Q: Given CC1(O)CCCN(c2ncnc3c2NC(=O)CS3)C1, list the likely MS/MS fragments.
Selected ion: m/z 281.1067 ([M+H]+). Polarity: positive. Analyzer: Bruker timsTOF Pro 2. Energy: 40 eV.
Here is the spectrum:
High (over 30%) at m/z 235.065 263.097.
Mid (5 to 30%) at m/z 153.024 183.034 193.055 195.034 206.062 207.071 221.086 281.107.
Low (up to 5%) at m/z 187.098.
